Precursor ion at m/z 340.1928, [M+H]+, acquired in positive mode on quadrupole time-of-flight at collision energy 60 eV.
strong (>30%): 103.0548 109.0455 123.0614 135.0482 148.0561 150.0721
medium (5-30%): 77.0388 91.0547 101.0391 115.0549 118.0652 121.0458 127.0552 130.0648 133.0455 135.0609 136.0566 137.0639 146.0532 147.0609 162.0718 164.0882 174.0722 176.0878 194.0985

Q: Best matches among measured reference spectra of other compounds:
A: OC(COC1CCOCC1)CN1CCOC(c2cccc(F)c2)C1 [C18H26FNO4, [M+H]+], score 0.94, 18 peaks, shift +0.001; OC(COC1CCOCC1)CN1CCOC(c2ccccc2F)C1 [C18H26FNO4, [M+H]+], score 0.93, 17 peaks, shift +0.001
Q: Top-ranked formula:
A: C18H26FNO4
Q: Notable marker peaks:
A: 109.0455 = fluorobenzyl; 77.0388 = phenyl
Q: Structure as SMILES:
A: OC(COC1CCOCC1)CN1CCOC(c2ccc(F)cc2)C1
